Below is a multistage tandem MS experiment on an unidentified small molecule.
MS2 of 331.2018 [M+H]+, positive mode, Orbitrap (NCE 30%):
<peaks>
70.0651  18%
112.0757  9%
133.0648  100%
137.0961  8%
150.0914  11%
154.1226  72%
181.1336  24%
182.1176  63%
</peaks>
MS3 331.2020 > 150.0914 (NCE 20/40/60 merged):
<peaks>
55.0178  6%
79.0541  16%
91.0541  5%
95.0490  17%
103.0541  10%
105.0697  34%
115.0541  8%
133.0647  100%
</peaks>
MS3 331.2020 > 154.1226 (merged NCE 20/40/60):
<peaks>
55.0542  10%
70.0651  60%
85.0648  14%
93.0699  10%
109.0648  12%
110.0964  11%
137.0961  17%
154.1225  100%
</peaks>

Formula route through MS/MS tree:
C19H27N2O3+ -(C10H15NO2)-> C9H12NO+
C19H27N2O3+ -(C10H11NO2)-> C9H16NO+
What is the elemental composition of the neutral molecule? C19H26N2O3. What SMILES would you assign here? CC1(C)C2OCCCC2C1(N)C(=O)NC1c2ccccc2CC1O.
